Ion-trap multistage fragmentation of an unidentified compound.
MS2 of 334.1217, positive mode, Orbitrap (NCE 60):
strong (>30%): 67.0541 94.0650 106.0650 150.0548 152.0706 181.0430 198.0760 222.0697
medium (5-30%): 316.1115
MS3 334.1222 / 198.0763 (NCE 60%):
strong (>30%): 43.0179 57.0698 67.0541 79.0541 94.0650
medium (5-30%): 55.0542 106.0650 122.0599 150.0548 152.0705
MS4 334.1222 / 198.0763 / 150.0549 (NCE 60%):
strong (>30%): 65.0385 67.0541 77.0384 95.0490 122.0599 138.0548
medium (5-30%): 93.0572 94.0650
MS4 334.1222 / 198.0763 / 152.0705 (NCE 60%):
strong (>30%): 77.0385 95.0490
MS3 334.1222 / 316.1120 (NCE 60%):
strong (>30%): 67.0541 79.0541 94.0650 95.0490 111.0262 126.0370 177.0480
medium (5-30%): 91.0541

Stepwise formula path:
C16H20N3O3S+, minus H2O gives C16H18N3O2S+
Which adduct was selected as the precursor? [M+H]+
Formula: C16H19N3O3S
What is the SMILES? O=C(Nc1nc2c(s1)CCCC2)c1coc(C2CCOCC2)n1
